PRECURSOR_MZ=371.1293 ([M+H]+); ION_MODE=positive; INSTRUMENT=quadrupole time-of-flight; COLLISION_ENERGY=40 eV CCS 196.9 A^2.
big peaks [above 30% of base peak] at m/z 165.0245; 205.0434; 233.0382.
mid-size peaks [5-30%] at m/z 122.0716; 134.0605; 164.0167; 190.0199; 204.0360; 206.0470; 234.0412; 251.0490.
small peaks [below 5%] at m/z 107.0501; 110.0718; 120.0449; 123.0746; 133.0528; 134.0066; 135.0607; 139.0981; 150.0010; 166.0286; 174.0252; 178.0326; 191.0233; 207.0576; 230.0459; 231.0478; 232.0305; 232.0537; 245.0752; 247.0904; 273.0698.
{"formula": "C17H18N6O2S", "smiles": "c1(OC)ccc(Nc2nc(C(=O)NCc3nncn3C3CC3)cs2)cc1"}
